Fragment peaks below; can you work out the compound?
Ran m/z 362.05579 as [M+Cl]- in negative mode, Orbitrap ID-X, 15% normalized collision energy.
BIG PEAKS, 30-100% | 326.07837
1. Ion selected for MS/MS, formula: C11H16ClF3N3O3S-
2. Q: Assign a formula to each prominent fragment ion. 326.07837 C11H15F3N3O3S-
3. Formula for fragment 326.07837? C11H15F3N3O3S-
4. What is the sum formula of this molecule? C11H16F3N3O3S
5. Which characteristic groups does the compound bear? methoxy, sulfonamide, pyridine, trifluoromethyl
6. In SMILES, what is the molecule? n1c(C(F)(F)F)ccc(S(=O)(=O)NCC)c1NCCOC
